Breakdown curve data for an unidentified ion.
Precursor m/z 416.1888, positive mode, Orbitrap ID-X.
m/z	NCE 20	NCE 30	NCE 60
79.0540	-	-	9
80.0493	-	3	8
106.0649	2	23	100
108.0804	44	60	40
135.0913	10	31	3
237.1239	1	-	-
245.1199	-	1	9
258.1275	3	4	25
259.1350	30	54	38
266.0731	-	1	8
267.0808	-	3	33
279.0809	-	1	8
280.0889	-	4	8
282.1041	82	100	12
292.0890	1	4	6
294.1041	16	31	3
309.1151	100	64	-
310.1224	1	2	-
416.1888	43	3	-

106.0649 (C7H8N+) becomes the base peak at high energy, while 309.1151 (C19H18ClN2+) holds that role at low energy.
{"adduct": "[M+H]+", "fragments": "309.1151 C19H18ClN2+, 294.1041 C19H17ClN+, 282.1041 C18H17ClN+, 267.0808 C17H14ClN+, 259.1350 C19H17N+, 258.1275 C19H16N+, 135.0913 C8H11N2+, 108.0804 C7H10N+", "formula": "C26H26ClN3", "smiles": "Cc1cncc(CN2CCC(=C3c4ccc(Cl)cc4CCc4cccnc43)CC2)c1", "name": "Rupatadine"}
